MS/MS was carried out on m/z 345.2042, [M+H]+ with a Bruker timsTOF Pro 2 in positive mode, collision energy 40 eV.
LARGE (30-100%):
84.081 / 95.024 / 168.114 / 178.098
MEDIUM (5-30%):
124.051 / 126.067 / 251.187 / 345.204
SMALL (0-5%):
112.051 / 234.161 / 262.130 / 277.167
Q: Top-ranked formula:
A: C17H24N6O2
Q: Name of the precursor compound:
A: 5-[methyl(propan-2-yl)amino]-2-[1-(1H-pyrazole-3-carbonyl)piperidin-3-yl]-2,3-dihydropyridazin-3-one
Q: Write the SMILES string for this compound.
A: CC(C)N(C)c1cnn(C2CCCN(C(=O)c3cc[nH]n3)C2)c(=O)c1
